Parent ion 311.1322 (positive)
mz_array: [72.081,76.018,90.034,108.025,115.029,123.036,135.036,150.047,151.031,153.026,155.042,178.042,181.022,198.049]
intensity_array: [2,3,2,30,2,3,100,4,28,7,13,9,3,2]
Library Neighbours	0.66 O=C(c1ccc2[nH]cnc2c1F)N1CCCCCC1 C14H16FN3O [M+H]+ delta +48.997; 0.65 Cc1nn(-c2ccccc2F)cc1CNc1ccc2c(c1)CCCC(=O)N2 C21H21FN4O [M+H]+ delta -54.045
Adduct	[M+H]+
Formula	C14H16F2N4O2
Smiles	CC(=O)NC(c1nc(-c2ccc(C(F)F)nc2)no1)C(C)C
Instrument	Bruker timsTOF Pro 2
Collision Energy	60 eV
Ccs	178.2
